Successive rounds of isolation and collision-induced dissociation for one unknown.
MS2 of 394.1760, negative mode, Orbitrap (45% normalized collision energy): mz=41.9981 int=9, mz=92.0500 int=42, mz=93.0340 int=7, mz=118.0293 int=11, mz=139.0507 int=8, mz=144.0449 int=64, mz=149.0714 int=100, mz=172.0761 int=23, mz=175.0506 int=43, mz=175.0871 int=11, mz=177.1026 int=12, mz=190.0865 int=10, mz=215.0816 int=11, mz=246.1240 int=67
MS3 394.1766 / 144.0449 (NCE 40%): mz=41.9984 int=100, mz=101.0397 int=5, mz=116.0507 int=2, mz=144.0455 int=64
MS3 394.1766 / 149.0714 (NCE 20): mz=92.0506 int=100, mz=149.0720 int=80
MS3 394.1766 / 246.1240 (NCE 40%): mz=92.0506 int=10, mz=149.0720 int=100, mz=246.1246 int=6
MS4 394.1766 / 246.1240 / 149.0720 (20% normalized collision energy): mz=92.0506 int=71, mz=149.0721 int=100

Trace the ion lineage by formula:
C22H24N3O4-, minus C13H18N2O3 gives C9H6NO-
C22H24N3O4-, minus C14H15NO3 gives C8H9N2O-
C22H24N3O4-, minus C9H8O2 gives C13H16N3O2-, minus C5H7NO gives C8H9N2O-
adduct: [M-H]-
formula: C22H25N3O4
smiles: CCOc1ccccc1C(=O)N1CCCC1C(=O)Nc1cccc(C(=O)NC)c1
